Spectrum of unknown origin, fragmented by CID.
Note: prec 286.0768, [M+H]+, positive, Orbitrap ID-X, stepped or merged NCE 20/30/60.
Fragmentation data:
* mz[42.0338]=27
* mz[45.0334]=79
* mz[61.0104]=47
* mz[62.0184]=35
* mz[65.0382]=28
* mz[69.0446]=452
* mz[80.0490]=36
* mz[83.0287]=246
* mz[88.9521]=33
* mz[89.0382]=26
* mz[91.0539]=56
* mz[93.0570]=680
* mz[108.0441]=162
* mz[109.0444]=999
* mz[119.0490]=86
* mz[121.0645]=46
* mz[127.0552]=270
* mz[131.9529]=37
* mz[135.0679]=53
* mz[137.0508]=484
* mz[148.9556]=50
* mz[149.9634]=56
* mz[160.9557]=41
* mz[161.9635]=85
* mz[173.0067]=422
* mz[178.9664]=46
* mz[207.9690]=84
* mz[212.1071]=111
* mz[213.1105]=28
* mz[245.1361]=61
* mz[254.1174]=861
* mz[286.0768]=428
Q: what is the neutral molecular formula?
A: C10H12FN5O2S
Q: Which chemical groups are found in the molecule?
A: sulfonamide, benzene ring, aryl fluoride
Q: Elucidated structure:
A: n1nn(C)nc1CNS(=O)(=O)c1ccc(C)c(F)c1
